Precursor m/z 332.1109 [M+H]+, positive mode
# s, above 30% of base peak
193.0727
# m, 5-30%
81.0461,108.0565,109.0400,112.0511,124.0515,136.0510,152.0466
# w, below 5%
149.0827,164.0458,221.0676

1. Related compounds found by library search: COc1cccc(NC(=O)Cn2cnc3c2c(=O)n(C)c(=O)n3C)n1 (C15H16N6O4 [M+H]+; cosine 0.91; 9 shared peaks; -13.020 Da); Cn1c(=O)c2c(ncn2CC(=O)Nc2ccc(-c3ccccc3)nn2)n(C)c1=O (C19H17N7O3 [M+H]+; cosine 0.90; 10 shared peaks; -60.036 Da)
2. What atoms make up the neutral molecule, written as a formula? C13H13N7O4
3. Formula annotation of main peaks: 193.0727 C8H9N4O2+; 152.0466 C6H6N3O2+; 149.0827 C7H9N4+; 136.0510 C6H6N3O+; 124.0515 C5H6N3O+; 112.0511 C4H6N3O+; 108.0565 C5H6N3+; 81.0461 C4H5N2+
4. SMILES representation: Cn1c(=O)c2c(ncn2CC(=O)Nc2ccc(O)nn2)n(C)c1=O
5. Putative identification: 2-(1,3-dimethyl-2,6-dioxo-2,3,6,7-tetrahydro-1H-purin-7-yl)-N-(6-hydroxypyridazin-3-yl)acetamide
6. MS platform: Bruker timsTOF Pro 2
7. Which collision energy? 40 eV
8. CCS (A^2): 174.7
